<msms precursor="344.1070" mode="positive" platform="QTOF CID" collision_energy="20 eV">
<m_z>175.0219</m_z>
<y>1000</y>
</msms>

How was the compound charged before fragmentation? [M+H]+. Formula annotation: C17H17N3O3S. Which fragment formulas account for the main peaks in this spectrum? 175.0219 C10H7OS+. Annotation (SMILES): Cc1nnc(C2COCCN2C(=O)c2sc3ccccc3c2C)o1.
